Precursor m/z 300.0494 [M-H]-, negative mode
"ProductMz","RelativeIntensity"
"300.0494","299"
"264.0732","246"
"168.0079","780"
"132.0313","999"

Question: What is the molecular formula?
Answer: C10H12ClN5O4
Question: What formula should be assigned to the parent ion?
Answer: C10H11ClN5O4-
Question: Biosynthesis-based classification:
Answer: Carbohydrates > Nucleosides
Question: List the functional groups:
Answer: alcohol; imidazole; pyrimidine; aryl chloride
Question: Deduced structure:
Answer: Nc1nc(Cl)nc2c1ncn2C1OC(CO)C(O)C1O
Question: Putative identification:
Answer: 2-Chloroadenosine
Question: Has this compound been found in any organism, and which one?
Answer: Ophiocordyceps sinensis
Question: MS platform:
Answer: Orbitrap ID-X
Question: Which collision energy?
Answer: NCE 30%
